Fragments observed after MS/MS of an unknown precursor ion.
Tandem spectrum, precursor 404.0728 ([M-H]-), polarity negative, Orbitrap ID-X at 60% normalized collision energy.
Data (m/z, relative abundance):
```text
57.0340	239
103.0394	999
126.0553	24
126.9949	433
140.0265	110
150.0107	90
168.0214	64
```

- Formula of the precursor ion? C20H19ClNO4S-
- Can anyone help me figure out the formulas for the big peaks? 168.0214 C8H7ClNO-; 126.9949 C6H4ClO-; 57.0340 C3H5O-
- Give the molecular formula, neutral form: C20H20ClNO4S
- Assigned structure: CC(C)(Oc1ccc(Cl)cc1)C(=O)NCC(O)c1ccc(-c2ccsc2)o1
